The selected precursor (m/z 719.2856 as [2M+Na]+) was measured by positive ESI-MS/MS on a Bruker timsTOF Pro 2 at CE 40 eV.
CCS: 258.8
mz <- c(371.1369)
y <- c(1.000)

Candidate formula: C21H20N2O3
